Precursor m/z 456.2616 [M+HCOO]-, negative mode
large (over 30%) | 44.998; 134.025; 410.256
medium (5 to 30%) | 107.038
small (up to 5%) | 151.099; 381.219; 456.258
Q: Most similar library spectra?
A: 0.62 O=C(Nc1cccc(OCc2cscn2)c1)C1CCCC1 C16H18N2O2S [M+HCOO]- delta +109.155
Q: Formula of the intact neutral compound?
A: C23H33N5O2
Q: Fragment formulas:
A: 410.256 C23H32N5O2-; 134.025 C7H4NO2-; 107.038 C6H5NO-
Q: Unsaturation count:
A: 10
Q: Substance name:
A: N-(4-ethoxyphenyl)-3-{1-[6-(propylamino)pyrimidin-4-yl]piperidin-4-yl}propanamide
Q: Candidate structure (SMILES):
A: CCCNc1cc(N2CCC(CCC(=O)Nc3ccc(OCC)cc3)CC2)ncn1
Q: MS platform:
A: Orbitrap ID-X
Q: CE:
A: merged NCE 15/20/60
